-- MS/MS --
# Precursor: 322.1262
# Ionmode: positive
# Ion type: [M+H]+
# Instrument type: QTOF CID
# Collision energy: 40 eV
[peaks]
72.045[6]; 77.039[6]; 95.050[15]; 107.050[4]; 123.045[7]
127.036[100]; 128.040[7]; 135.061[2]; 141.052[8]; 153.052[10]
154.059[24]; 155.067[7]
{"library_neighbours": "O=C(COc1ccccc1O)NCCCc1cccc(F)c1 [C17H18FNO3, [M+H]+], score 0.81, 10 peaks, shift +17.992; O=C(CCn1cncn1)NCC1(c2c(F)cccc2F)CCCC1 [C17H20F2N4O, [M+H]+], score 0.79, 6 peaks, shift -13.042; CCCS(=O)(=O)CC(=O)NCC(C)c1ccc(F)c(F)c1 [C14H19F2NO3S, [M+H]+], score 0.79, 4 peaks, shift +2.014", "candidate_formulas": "C12H21ClFN5S (-0.3 ppm), C14H18F3NO4 (+0.4 ppm), C17H17F2NO3 (+4.0 ppm), C17H23NOS2 (-9.9 ppm); 46 CHNOPSFCl formulas within 10 ppm", "formula": "C17H17F2NO3", "precursor_ion": "C17H18F2NO3+", "fragments": "155.067 C9H9F2+, 154.059 C9H8F2+, 153.052 C9H7F2+, 141.052 C8H7F2+, 127.036 C7H5F2+", "rdbe": "9", "smiles": "CC(CNC(=O)COc1ccccc1O)c1ccc(F)cc1F"}
